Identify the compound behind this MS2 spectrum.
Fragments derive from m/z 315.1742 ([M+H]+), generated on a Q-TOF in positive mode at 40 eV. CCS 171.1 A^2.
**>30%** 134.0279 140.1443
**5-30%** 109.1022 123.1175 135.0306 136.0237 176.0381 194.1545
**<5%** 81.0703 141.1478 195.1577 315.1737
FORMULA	C15H26N2O3S
SMILES	CC1(C)CN(C(=O)CCN2CCCS2(=O)=O)C2CCCC21
